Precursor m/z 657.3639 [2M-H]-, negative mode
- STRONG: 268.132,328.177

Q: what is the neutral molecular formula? C17H23N5O2. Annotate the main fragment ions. 328.177 C17H22N5O2-. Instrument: Bruker timsTOF Pro 2. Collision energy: 20 eV. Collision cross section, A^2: 255.6.
